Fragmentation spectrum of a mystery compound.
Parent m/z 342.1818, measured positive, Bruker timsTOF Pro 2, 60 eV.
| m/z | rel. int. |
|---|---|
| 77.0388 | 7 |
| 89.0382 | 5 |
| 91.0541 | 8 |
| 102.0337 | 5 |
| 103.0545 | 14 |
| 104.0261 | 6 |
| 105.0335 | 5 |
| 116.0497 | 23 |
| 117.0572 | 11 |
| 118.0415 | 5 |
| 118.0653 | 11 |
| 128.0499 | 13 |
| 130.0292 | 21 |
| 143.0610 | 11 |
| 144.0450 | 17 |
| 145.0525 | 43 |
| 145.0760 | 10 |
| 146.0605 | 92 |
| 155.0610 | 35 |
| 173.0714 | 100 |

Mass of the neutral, [M+H]+ basis: 342.1818 - 1.0073 = 341.1745 Da
The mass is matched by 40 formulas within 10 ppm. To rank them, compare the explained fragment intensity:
C19H23N3O3 +1.7 ppm, 98%
C15H19N9O +9.6 ppm, 98%
C12H20FN9O2 +6.2 ppm, 92%
C14H21F2N7O -8.9 ppm, 92%
C17H22F3N3O +8.9 ppm, 91%
Candidates C19H23N3O3 and C15H19N9O share identical fragment coverage; final call C19H23N3O3 (+1.7 ppm, RDBE 10).
Assigned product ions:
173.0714 C10H9N2O+, loss of C9H15NO2
155.0610 C10H7N2+, loss of C9H17NO3
145.0760 C9H9N2+, loss of C10H15NO3
144.0450 C9H6NO+, loss of C10H18N2O2
143.0610 C9H7N2+, loss of C10H17NO3
130.0292 C8H4NO+, loss of C11H20N2O2
118.0653 C8H8N+, loss of C11H16N2O3
117.0572 C8H7N+, loss of C11H17N2O3
91.0541 C7H7+, loss of C12H17N3O3
Candidate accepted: Cc1nn(CC(=O)N(CC2CCOC2)C2CC2)c(=O)c2ccccc12, C19H23N3O3.
